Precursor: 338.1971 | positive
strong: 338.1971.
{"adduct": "[M+H]+", "neutral_mass": "337.1903", "candidate_formulas": "C11H27N7O3S (+0.6 ppm), C19H23N5O (-1.3 ppm), C11H25ClFN9 (-2.1 ppm), C14H23F4N5 (+2.6 ppm), C16H29F2NO2S (+3.3 ppm); 11 CHNOPSFCl formulas within 5 ppm", "formula": "C19H23N5O", "instrument": "Orbitrap ID-X", "collision_energy": "NCE 20%"}
